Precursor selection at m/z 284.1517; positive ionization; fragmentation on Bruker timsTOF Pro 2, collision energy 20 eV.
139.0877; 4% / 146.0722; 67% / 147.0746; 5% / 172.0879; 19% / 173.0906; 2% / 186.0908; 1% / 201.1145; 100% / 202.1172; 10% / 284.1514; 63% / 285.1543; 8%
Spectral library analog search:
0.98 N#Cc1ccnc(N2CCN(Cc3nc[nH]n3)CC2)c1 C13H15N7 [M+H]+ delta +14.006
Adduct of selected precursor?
[M+H]+
Empirical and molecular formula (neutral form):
C15H17N5O
Label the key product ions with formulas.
201.1145 C11H13N4+; 172.0879 C10H10N3+; 146.0722 C8H8N3+
Proposed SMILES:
Cc1cc(CN2CCN(c3ccc(C#N)cn3)CC2)no1
